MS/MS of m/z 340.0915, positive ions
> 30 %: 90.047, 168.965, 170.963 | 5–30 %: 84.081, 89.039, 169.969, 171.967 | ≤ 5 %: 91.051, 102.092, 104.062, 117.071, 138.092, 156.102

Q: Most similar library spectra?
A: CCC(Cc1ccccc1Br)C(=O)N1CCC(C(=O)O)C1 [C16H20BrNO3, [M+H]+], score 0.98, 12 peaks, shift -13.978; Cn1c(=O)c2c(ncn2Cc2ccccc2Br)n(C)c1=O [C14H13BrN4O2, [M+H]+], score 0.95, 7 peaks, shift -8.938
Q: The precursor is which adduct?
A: [M+H]+
Q: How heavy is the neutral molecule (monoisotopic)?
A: 339.0834
Q: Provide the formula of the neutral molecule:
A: C16H22BrNO2
Q: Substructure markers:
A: 84.081 = tetrahydropyridinium (piperidine type)
Q: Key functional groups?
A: amide; alcohol; benzene ring; piperidine; aryl bromide
Q: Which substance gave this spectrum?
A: 2-[(3-bromophenyl)methyl]-1-(4-hydroxypiperidin-1-yl)butan-1-one
Q: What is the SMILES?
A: CCC(Cc1cccc(Br)c1)C(=O)N1CCC(O)CC1
Q: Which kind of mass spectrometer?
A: Bruker timsTOF Pro 2
Q: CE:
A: 60 eV
Q: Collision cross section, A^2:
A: 167.3
